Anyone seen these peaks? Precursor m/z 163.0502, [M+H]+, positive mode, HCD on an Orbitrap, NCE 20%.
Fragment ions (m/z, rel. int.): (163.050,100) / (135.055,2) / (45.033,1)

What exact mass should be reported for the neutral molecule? 162.0429
Top-ranked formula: C8H6N2O2
Molecular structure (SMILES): O=C(O)c1ccc2nccn2c1
